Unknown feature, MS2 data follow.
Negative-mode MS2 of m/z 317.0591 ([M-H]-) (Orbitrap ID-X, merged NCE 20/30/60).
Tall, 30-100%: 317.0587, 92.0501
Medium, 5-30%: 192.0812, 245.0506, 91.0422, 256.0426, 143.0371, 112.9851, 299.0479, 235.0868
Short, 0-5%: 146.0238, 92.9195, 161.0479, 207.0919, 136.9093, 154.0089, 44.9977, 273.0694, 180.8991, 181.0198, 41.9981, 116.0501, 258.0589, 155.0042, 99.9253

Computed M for [M-H]-: 317.0591 + 1.0073 = 318.0664
Formula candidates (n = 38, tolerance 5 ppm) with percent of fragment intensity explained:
C9H15N6O3PS -0.1 ppm, 78%
C10H15ClN6O2S -0.6 ppm, 80%
C15H14N2O4S -3.3 ppm, 88%
C13H8F2N6O2 -4.1 ppm, 70%
C7H16ClFN6O3S -4.2 ppm, 88%
Equal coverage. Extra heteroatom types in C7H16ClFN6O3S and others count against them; C15H14N2O4S stands (-3.3 ppm, RDBE 10).
Observed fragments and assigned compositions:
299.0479 C15H11N2O3S-, loss of water (H2O)
256.0426 C14H10NO2S-, loss of CH3NO2
161.0479 C9H7NO2-, loss of C6H6NO2S
92.0501 C6H6N-, loss of C9H7NO4S
91.0422 C6H5N-, loss of C9H8NO4S
44.9977 CHO2-, loss of C14H12N2O2S
These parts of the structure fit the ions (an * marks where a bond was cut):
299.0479 *NC(=O)C=Cc1cccc(S(=O)(=O)Nc2ccccc2)c1
256.0426 *C=Cc1cccc(S(=O)(=O)Nc2ccccc2)c1
161.0479 *c1cccc(C=CC(=O)NO)c1
92.0501 *Nc1ccccc1
These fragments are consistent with Belinostat, C15H14N2O4S (O=C(C=Cc1cccc(S(=O)(=O)Nc2ccccc2)c1)NO).
What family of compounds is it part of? Cinnamic acids and derivatives
